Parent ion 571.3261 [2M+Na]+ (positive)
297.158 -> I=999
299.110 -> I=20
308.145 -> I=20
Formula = C16H22N2O2
Fragments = 297.158 C16H22N2NaO2+
Rdbe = 7
Instrument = Bruker timsTOF Pro 2
Collision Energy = stepped 20/40/60 eV
Ccs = 236.2
